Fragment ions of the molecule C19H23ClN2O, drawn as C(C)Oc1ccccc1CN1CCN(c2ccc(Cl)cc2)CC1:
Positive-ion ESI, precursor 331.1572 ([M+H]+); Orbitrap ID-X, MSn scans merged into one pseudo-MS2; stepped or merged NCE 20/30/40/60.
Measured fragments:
**30-100%** 91.054 135.080 65.038
**5-30%** 331.156 107.085 109.065 95.049 107.049 79.054 115.054 119.060 117.070
